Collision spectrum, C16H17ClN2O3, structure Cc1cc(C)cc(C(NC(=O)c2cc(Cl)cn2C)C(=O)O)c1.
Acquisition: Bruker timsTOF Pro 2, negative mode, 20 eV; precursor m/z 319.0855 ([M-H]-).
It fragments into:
114.011 18 (C5H5ClN-); 132.082 7 (C9H10N-); 275.094 100 (C15H16ClN2O-)
